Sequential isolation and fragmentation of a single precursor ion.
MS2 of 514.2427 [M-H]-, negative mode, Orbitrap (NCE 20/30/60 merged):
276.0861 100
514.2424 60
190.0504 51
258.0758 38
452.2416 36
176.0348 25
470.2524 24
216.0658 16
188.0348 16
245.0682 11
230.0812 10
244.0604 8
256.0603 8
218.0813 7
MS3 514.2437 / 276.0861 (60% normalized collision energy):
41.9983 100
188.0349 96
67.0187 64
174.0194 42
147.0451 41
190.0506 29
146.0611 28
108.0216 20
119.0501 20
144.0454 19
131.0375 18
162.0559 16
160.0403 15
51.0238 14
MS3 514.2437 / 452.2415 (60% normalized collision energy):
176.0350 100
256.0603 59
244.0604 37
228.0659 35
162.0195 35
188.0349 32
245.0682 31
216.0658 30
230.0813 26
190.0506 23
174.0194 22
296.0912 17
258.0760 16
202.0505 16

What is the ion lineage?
C28H36NO8-, minus C14H22O3 gives C14H14NO5-
Anyone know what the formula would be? C28H37NO8. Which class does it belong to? Organic acids and derivatives > Carboxylic acids and derivatives > Amino acids, peptides, and analogues. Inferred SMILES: CC(C)=CCCC(C)=CCCC1(C)Oc2c(c(O)cc3c2CN(C(CCC(=O)O)C(=O)O)C3=O)CC1O.
